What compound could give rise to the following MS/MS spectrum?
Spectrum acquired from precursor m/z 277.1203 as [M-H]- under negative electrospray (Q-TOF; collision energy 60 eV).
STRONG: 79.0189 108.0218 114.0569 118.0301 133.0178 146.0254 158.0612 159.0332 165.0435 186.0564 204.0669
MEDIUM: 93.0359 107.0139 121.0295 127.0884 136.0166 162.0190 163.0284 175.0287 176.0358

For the [M-H]- case the neutral comes to 277.1203 + 1.0073 = 278.1276 Da.
There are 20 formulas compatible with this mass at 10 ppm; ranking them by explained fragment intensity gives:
C14H18N2O4 +3.3 ppm, 100%
C8H19N6O3P +7.0 ppm, 87%
C9H19ClN6O2 +6.4 ppm, 77%
C9H16F2N6O2 -9.7 ppm, 66%
Chosen: C14H18N2O4. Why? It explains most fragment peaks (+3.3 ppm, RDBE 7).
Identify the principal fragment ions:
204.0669 C11H10NO3-, loss of C3H7NO
186.0564 C11H8NO2-, loss of C3H9NO2
159.0332 C9H5NO2-, loss of C5H12NO2
158.0612 C10H8NO-, loss of C4H9NO3
146.0254 C8H4NO2-, loss of C6H13NO2
133.0178 C7H3NO2-, loss of C7H14NO2
118.0301 C7H4NO-, loss of C7H13NO3
108.0218 C6H4O2-, loss of C8H13N2O2
79.0189 C5H3O-, loss of C9H14N2O3
Possible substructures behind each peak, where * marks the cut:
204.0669 *Oc1ccc(O)c(C(=O)N2CCCC2*)c1
186.0564 *c1ccc(O)c(C(=O)N2CCCC2*)c1
108.0218 *Oc1ccc(O)c(*)c1
Final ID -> c1cc(OC)cc(C(=O)N2CCCC2C(=O)NC)c1O | C14H18N2O4
